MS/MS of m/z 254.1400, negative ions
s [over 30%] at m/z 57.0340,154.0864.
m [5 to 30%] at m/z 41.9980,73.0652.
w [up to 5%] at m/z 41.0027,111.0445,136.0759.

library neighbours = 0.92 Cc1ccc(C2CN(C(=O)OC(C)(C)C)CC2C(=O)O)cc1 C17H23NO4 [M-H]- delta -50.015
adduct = [M-H]-
formula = C13H21NO4
diagnostic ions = 41.9980 = cyanate
smiles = CC(C)(C)OC(=O)N1CC2CCCC2(C(=O)O)C1
instrument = Orbitrap ID-X
collision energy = NCE 60
